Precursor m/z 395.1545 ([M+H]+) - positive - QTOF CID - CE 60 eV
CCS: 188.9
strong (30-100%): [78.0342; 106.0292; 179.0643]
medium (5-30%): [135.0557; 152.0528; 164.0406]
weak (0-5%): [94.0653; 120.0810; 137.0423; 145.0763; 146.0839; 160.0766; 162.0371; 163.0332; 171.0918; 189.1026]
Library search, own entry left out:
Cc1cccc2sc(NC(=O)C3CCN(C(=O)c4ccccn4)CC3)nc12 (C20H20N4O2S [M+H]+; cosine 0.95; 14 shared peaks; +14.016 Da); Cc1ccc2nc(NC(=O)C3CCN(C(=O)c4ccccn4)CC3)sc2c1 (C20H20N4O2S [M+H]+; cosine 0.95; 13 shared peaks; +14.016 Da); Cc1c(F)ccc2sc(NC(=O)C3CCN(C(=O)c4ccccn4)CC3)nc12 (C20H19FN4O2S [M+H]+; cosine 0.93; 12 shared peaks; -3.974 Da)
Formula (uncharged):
C21H22N4O2S
MS2 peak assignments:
189.1026 C11H13N2O+; 179.0643 C9H11N2S+; 164.0406 C8H8N2S+; 163.0332 C8H7N2S+; 135.0557 C7H7N2O+; 106.0292 C6H4NO+; 78.0342 C5H4N+
RDBE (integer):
13
Resolved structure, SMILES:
Cc1cc(C)c2nc(NC(=O)C3CCN(C(=O)c4ccccn4)CC3)sc2c1
Name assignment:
N-(4,6-dimethyl-1,3-benzothiazol-2-yl)-1-(pyridine-2-carbonyl)piperidine-4-carboxamide
